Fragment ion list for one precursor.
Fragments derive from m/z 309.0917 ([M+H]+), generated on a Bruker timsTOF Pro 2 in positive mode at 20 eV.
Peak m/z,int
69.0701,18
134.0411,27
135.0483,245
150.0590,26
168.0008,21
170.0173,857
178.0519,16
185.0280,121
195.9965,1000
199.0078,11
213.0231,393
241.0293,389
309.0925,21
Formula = C14H14ClFN4O
Smiles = CC1(NC(=O)c2cn(-c3cccc(Cl)c3F)nn2)CCC1
